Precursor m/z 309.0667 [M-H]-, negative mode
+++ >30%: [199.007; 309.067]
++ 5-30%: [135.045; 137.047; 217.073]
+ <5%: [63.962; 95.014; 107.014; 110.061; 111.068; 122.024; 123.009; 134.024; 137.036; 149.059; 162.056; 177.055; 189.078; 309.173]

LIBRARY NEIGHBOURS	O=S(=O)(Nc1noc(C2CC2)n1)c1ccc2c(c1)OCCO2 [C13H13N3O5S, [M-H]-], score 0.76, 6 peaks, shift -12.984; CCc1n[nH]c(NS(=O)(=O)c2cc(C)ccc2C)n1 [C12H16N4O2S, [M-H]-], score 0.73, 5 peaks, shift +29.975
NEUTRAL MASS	310.0736
CANDIDATE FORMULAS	C20H10N2O2 (-0.8 ppm), C12H14N4O4S (+1.3 ppm), C11H16ClFN2O5 (+2.6 ppm), C13H7FN8O (+4.2 ppm), C19H15ClO2 (-6.7 ppm); 68 CHNOPSFCl formulas within 10 ppm
FORMULA	C12H14N4O4S
PRECURSOR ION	C12H13N4O4S-
FRAGMENTS	199.007 C8H7O4S-; 135.045 C8H7O2-; 111.068 C4H7N4-; 107.014 C6H3O2-
GROUPS	sulfonamide; benzene ring
SMILES	CCc1n[nH]c(NS(=O)(=O)c2ccc3c(c2)OCCO3)n1
INSTRUMENT	Bruker timsTOF Pro 2
COLLISION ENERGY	20/40/60 eV combined
CCS	171.6
